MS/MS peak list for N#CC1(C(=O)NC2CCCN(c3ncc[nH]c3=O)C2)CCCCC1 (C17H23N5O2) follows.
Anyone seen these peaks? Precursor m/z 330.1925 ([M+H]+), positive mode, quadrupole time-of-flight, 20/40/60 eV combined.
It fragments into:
81.070:9[C6H9+] 84.081:3[C5H10N+] 97.040:4[C4H5N2O+] 108.081:5[C7H10N+] 112.051:3[C4H6N3O+] 124.051:22[C5H6N3O+] 136.051:3[C6H6N3O+] 137.071:2[C7H9N2O+] 150.067:26[C7H8N3O+] 161.071:2[C9H9N2O+] 178.098:44[C9H12N3O+] 219.150:18[C13H19N2O+] 330.193:100[C17H24N5O2+]
CCS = 180.5
